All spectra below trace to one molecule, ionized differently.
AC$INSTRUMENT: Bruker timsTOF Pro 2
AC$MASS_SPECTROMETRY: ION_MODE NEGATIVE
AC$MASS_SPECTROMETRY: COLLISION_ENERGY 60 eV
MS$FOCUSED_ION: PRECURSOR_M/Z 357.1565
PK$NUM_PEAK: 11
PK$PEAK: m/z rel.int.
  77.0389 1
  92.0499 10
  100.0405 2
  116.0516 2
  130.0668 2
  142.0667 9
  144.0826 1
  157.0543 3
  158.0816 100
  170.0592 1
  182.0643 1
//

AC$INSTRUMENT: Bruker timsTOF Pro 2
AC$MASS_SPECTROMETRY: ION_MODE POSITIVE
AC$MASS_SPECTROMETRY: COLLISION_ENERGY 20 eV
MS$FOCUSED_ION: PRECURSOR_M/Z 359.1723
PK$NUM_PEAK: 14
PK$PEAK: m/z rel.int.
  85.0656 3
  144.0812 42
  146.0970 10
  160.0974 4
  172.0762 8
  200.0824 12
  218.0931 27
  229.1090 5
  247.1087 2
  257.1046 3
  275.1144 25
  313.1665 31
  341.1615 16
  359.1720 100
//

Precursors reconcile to 358.1638 from 357.1565 as [M-H]-, 358.1650 from 359.1723 as [M+H]+.
- Assigned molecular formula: C18H22N4O4
- Formula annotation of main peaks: from the [M-H]- precursor, 158.0816 C7H12NO3-, 92.0499 C6H6N-
- Annotation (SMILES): Cc1c(CC(=O)N(CC(=O)O)C2CCOCC2)nnn1-c1ccccc1
- Identity: 2-[2-(5-methyl-1-phenyl-1H-1,2,3-triazol-4-yl)-N-(oxan-4-yl)acetamido]acetic acid
